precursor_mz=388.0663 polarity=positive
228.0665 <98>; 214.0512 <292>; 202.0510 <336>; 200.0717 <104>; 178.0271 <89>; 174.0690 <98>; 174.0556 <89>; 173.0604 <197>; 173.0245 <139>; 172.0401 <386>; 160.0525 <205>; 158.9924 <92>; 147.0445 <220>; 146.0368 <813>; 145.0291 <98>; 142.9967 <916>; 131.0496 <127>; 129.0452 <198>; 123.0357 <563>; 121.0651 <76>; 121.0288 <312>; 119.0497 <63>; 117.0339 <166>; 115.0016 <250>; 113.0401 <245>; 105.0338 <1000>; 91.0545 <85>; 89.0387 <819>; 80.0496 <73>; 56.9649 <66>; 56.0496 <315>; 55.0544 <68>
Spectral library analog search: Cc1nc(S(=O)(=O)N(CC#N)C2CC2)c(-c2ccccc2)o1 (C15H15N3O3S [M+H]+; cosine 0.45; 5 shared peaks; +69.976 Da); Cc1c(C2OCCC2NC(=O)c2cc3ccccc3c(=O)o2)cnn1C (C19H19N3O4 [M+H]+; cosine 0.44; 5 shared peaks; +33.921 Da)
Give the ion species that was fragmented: [M+H]+
Candidate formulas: C14H9F4N5O4 (-0.1 ppm), C14H17F4NO3S2 (+1.1 ppm), C14H15ClF5N3S (-1.3 ppm), C19H14FNO5S (+3.5 ppm); 91 CHNOPSFCl formulas within 5 ppm
What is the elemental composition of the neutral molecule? C19H14FNO5S
Translate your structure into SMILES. O=C(c1cc(=O)c2ccccc2o1)N1CC(S(=O)(=O)c2ccc(F)cc2)C1
MS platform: Orbitrap ID-X
Energy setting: NCE 60
